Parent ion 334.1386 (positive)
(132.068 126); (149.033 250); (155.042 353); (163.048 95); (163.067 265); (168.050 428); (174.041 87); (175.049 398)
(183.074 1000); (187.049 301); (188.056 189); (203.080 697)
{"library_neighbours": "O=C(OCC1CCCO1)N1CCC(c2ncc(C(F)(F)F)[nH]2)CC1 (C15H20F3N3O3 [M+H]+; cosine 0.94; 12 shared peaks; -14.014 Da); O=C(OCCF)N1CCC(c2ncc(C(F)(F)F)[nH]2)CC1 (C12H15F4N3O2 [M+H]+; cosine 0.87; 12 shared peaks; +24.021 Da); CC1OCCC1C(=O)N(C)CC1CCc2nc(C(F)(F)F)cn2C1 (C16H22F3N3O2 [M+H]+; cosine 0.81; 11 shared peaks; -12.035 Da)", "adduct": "[M+H]+", "candidate_formulas": "C14H18F3N3O3 (+3.9 ppm), C18H21FNO2P (+5.8 ppm), C11H20ClF4N5 (-9.0 ppm); 53 CHNOPSFCl formulas within 10 ppm", "formula": "C14H18F3N3O3", "smiles": "N1(C(=O)OC2CCOC2)CCC(c2ncc(C(F)(F)F)[nH]2)CC1", "instrument": "Bruker timsTOF Pro 2", "collision_energy": "60 eV"}
